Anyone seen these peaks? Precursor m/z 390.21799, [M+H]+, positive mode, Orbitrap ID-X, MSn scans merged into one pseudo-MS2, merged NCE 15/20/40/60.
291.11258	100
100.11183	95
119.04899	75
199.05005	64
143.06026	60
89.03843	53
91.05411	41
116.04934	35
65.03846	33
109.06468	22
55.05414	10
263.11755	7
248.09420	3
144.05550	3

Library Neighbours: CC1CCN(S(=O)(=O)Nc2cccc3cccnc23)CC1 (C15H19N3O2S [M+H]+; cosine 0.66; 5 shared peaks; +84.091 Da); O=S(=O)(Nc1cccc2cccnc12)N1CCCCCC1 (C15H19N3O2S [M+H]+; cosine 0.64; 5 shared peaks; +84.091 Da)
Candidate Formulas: C15H29FN7O2P (+0.7 ppm), C24H27N3O2 (+1.0 ppm), C15H33ClFN3O5 (+3.7 ppm), C14H34ClFN5O2P (-4.0 ppm), C15H34Cl2FN5O (-4.4 ppm); 32 CHNOPSFCl formulas within 5 ppm
Formula: C24H27N3O2
Smiles: Cc1cccc(C(=O)Nc2c(C(=O)N3CCC(C)CC3)[nH]c3ccc(C)cc23)c1
